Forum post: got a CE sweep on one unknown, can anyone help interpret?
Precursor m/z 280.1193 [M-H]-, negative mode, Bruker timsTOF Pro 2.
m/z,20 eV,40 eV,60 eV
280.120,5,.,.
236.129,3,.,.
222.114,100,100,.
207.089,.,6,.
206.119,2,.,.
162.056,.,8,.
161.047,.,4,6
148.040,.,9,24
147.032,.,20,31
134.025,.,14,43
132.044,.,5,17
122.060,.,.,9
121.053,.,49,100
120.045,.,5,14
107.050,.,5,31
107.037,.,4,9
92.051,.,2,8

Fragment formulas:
222.114 C12H16NO3-, 148.040 C8H6NO2-, 134.025 C7H4NO2-, 132.044 C8H6NO-, 120.045 C7H6NO-, 107.050 C7H7O-
What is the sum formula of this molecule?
C14H19NO5
Structure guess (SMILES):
Cc1cc(OCC(=O)O)ccc1NC(=O)COC(C)C
